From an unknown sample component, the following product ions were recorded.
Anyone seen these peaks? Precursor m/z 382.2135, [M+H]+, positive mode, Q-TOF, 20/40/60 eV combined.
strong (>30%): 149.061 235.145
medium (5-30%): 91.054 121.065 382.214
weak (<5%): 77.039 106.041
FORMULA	C22H27N3O3
GROUPS	amide, methoxy, urea, benzene ring, piperazine
SMILES	COc1cc(C(=O)N2CCN(C(=O)NCCc3ccccc3)CC2)ccc1C
